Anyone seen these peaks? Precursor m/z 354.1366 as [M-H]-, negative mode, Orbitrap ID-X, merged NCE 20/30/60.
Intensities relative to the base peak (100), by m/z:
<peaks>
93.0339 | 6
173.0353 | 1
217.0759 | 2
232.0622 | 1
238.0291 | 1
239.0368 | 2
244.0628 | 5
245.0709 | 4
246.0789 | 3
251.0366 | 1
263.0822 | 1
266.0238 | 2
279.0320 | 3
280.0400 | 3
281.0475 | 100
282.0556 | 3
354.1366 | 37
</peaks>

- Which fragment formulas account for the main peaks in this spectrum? 281.0475 C16H10ClN2O-; 245.0709 C16H9N2O-; 93.0339 C6H5O-
- What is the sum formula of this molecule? C20H22ClN3O
- Which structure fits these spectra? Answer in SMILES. CCN(CC)Cc1cc(Nc2ccnc3cc(Cl)ccc23)ccc1O
- Substance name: amodiaquine
